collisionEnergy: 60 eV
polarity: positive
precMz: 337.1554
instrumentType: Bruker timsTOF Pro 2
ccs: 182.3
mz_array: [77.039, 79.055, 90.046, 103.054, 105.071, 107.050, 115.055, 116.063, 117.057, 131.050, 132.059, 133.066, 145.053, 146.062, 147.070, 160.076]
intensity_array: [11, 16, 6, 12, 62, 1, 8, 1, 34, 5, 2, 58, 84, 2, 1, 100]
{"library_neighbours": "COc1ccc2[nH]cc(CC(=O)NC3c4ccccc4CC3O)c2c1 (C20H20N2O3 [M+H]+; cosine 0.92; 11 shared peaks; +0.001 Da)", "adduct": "[M+H]+", "candidate_formulas": "C20H20N2O3 (+2.2 ppm), C13H25FN4OS2 (+8.2 ppm), C15H18F2N6O (-8.6 ppm), C13H25N2O6P (+9.2 ppm); 53 CHNOPSFCl formulas within 10 ppm", "formula": "C20H20N2O3", "fragments": "160.076 C10H10NO+, 145.053 C9H7NO+, 133.066 C9H9O+, 117.057 C8H7N+, 105.071 C8H9+", "diagnostic_ions": "77.039 = phenyl", "smiles": "COc1ccc2[nH]cc(CC(=O)NC3CCc4c(O)cccc43)c2c1"}
